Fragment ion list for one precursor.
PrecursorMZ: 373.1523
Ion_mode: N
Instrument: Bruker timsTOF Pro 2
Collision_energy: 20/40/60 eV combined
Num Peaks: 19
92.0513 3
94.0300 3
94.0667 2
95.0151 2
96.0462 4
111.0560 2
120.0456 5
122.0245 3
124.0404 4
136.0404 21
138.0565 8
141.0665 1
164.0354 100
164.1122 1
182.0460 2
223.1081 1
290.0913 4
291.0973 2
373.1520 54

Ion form [M-H]-; neutral M computed as 373.1523 + 1.0073 = 374.1596.
Even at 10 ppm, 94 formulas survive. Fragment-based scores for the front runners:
C11H22N10O3S -0.3 ppm, 99%
C18H22N4O5 +1.5 ppm, 97%
C16H24F2N4O2S +2.1 ppm, 100%
C13H23ClN8O3 +3.8 ppm, 98%
Result: C18H22N4O5 (+1.5 ppm, RDBE 10). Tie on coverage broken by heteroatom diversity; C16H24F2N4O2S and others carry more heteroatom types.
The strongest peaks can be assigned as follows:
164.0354 C8H6NO3-, loss of C10H15N3O2
138.0565 C7H8NO2-, loss of C11H13N3O3
136.0404 C7H6NO2-, loss of C11H15N3O3
124.0404 C6H6NO2-, loss of C12H15N3O3
120.0456 C7H6NO-, loss of C11H15N3O4
Substructure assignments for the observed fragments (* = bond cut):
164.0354 *C(=O)Cn1c(C)cc(O)cc1=O
138.0565 *Cn1c(C)cc(O)cc1=O
136.0404 *Cn1c(C)cc(O)cc1=O
124.0404 *n1c(C)cc(O)cc1=O
Assigned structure Cc1cc(O)cc(=O)n1CC(=O)N1CCOC(C)C1c1nc(C2CC2)no1; molecular formula C18H22N4O5.
Stereo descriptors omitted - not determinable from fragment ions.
